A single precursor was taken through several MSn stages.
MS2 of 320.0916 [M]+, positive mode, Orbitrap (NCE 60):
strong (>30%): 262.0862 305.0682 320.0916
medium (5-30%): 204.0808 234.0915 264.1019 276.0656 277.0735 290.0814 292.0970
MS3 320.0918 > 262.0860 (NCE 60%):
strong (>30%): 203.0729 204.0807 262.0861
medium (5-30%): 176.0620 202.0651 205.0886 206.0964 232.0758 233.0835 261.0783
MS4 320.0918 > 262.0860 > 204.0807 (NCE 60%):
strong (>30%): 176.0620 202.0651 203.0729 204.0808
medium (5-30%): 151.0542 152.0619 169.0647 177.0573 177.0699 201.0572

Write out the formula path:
C19H14NO4+ -(C2H2O2)-> C17H12NO2+ -(C2H2O2)-> C15H10N+
Assigned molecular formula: C19H14NO4+. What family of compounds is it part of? Alkaloids and derivatives > Protoberberine alkaloids and derivatives. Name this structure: Pseudocoptisine. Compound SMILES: c1c2c(cc3c1OCO3)-c1cc3cc4c(cc3c[n+]1CC2)OCO4.
